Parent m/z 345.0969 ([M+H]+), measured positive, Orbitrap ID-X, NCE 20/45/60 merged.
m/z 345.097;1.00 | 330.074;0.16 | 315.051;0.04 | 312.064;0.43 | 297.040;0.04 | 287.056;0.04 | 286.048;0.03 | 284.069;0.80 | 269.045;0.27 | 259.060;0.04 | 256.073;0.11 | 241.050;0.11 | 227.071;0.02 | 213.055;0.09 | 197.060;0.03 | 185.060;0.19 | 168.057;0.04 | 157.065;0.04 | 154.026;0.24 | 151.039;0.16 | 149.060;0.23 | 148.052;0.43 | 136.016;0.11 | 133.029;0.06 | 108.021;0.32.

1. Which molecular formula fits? C18H16O7
2. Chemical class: O-methylated flavonoids
3. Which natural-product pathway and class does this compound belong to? Shikimates and Phenylpropanoids; Flavonoids; Flavones
4. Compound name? Eupatorin
5. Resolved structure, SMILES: O=c1cc(-c2ccc(OC)c(O)c2)oc2cc(OC)c(OC)c(O)c12
6. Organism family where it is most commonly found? Asteraceae
